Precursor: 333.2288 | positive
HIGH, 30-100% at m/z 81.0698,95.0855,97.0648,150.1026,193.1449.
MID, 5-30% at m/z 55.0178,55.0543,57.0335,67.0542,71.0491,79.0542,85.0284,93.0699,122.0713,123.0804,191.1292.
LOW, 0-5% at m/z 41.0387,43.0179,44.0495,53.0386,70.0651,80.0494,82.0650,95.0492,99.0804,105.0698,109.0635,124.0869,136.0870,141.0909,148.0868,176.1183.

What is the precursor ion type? [M+H]+. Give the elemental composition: C18H28N4O2. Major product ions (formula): 193.1449 C10H17N4+; 150.1026 C8H12N3+; 97.0648 C6H9O+; 95.0855 C7H11+; 85.0284 C4H5O2+; 81.0698 C6H9+; 79.0542 C6H7+; 67.0542 C5H7+. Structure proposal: O=C(CCC1CCCCO1)N1CCN(c2cc(C3CC3)[nH]n2)CC1. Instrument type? Orbitrap ID-X. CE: 60% (normalized).
